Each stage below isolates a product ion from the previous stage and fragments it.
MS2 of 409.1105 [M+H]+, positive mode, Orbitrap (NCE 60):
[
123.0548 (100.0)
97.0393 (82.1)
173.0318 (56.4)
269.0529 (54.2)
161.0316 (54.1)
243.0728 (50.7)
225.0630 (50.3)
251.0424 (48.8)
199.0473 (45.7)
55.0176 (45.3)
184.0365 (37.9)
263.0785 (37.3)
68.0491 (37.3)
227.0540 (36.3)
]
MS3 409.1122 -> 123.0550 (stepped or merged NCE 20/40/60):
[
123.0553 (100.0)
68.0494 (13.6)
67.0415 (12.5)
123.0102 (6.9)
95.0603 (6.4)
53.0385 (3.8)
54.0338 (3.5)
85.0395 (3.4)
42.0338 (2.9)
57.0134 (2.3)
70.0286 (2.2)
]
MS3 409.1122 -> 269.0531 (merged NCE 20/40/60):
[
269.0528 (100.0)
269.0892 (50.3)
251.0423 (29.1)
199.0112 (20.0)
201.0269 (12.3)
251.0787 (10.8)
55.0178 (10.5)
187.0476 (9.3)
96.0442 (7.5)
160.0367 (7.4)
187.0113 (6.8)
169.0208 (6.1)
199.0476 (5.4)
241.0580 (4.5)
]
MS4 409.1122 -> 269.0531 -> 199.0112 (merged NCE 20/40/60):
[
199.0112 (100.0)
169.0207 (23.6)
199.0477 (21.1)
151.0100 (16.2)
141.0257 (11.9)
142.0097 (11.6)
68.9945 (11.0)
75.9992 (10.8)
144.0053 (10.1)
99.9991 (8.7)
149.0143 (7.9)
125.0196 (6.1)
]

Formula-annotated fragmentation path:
C18H16F3N4O4+ -(C12H9F3N2O3)-> C6H7N2O+
C18H16F3N4O4+ -(C6H8N2O2)-> C12H8F3N2O2+ -(C4H6O)-> C8H2F3N2O+
{"formula": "C18H15F3N4O4", "smiles": "N1(c2cc(F)c(N3C=CC(=O)CC3)c(F)c2F)CC(CNc2ccon2)OC1=O", "name": "Contezolid"}
